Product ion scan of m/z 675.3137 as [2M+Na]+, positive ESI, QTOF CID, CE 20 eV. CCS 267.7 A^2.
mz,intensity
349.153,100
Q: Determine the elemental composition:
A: C19H22N2O3
